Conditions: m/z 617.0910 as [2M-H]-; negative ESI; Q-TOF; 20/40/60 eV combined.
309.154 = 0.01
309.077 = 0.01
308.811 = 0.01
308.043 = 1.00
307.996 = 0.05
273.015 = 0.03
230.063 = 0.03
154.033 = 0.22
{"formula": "C14H15NO3S2", "fragments": "308.043 C14H14NO3S2-; 154.033 C7H8NOS-", "groups": "carboxylic acid, amide, thiophene", "name": "3-[(2,5-dimethylthiophen-3-yl)formamido]-3-(thiophen-2-yl)propanoic acid", "smiles": "Cc1cc(C(=O)NC(CC(=O)O)c2cccs2)c(C)s1"}
